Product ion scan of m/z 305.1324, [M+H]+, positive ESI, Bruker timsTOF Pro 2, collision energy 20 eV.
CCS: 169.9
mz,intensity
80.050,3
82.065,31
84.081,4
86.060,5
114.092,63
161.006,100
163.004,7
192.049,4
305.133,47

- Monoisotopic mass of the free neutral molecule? 304.1245
- Proposed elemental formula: C16H20N2O2S
- Top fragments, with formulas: 192.049 C10H10NOS+; 161.006 C9H5OS+; 114.092 C6H12NO+; 86.060 C4H8NO+; 82.065 C5H8N+
- Key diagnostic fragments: 84.081 = tetrahydropyridinium (piperidine type)
- Canonical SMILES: CON1CCC(N(C)C(=O)c2csc3ccccc23)CC1
